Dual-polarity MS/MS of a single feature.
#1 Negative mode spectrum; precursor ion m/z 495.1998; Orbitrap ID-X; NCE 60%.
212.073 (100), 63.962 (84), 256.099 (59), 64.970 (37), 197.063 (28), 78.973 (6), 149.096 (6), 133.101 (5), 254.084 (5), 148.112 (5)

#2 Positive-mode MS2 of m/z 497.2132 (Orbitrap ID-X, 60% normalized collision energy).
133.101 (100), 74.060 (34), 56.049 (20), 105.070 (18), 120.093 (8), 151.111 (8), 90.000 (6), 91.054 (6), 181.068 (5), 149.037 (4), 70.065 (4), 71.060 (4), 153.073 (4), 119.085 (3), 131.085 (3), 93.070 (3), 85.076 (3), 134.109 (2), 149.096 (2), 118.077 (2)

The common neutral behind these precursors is 496.2071 from 495.1998 as [M-H]-; 496.2059 from 497.2132 as [M+H]+.
Question: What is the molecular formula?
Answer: C24H36N2O5S2
Question: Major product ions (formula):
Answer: from the [M+H]+ precursor, 133.101 C10H13+, 120.093 C9H12+, 90.000 C2H4NOS+, 74.060 C3H8NO+, 56.049 C3H6N+
Question: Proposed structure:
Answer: Cc1cc(C)c(C)c(S(=O)(=O)NCCN(CCO)S(=O)(=O)c2c(C)c(C)cc(C)c2C)c1C
